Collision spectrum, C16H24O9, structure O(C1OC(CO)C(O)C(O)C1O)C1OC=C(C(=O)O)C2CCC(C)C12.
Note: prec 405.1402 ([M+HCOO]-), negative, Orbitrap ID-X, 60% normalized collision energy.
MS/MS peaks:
41.0029 | 6 C2HO-
43.0186 | 5 C2H3O-
59.0135 | 58 C2H3O2-
71.0135 | 20 C3H3O2-
85.0292 | 5 C4H5O2-
87.0085 | 7 C3H3O3-
89.0242 | 10 C3H5O3-
101.0242 | 5 C4H5O3-
109.0658 | 15 C7H9O-
113.0243 | 4 C5H5O3-
135.0815 | 100 C9H11O-
153.0922 | 15 C9H13O2-
